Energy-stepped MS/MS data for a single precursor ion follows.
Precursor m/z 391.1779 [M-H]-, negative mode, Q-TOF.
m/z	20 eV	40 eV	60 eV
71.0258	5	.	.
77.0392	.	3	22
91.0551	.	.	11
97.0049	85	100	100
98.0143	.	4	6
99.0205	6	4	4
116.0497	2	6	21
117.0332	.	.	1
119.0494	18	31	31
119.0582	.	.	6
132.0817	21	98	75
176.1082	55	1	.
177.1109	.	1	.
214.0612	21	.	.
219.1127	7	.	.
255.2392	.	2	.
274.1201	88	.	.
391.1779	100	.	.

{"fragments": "274.1201 C14H16N3O3-, 214.0612 C11H8N3O2-, 176.1082 C11H14NO-, 132.0817 C9H10N-, 119.0494 C8H7O-, 116.0497 C8H6N-, 91.0551 C7H7-, 77.0392 C6H5-", "formula": "C22H24N4O3", "smiles": "O1C(C)CN(C(=O)NCc2nc(Cc3ccccc3)no2)CC1c1ccccc1"}
